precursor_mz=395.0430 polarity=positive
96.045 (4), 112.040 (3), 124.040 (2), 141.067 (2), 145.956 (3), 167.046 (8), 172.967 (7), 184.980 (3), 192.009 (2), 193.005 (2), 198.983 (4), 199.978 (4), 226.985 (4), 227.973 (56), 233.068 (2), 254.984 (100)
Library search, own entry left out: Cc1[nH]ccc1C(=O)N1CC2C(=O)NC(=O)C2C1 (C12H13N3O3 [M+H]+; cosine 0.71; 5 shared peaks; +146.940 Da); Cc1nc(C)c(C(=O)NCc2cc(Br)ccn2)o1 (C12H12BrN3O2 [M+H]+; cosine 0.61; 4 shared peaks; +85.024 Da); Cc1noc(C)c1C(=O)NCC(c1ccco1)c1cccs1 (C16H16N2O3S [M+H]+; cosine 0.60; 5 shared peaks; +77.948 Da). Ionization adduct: [M+H]+. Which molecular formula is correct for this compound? C15H12Cl2N6O3. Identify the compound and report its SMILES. O=C1NC(=O)C2CN(C(=O)Nc3cnn(-c4ncc(Cl)cc4Cl)c3)CC12. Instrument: Bruker timsTOF Pro 2. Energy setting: 40 eV. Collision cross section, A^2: 193.8.
